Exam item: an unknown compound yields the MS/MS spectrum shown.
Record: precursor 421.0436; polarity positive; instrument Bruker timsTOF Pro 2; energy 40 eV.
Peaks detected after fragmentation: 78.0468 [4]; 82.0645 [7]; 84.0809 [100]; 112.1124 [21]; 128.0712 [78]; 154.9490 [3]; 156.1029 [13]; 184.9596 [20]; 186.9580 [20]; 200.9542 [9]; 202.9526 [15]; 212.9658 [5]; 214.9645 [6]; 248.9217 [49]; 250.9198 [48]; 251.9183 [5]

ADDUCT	[M+H]+
NEUTRAL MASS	420.0355
PRECURSOR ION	C15H22BrN2O5S+
FRAGMENTS	248.9217 C7H6BrO3S+; 184.9596 C7H6BrO+; 156.1029 C8H14NO2+; 128.0712 C6H10NO2+; 112.1124 C7H14N+; 84.0809 C5H10N+; 82.0645 C5H8N+; 78.0468 C6H6+
DIAGNOSTIC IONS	84.0809 = tetrahydropyridinium (piperidine type)
FORMULA	C15H21BrN2O5S
RDBE	6
GROUPS	methoxy; sulfonamide; carbamate; benzene ring; piperidine; aryl bromide
SMILES	CCOC(=O)N1CCC(NS(=O)(=O)c2ccc(OC)c(Br)c2)CC1
